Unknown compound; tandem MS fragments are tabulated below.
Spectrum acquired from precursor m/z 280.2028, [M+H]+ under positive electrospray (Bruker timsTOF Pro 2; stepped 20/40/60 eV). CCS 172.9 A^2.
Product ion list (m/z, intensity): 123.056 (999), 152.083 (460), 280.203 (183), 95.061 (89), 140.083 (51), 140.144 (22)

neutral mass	279.1947
formula	C15H25N3O2
rdbe	5
name	N-{[(2S,3R)-2-tert-butyloxolan-3-yl]methyl}-2-ethyl-1H-imidazole-4-carboxamide
smiles	C1CC(CNC(=O)c2c[nH]c(CC)n2)C(C(C)(C)C)O1
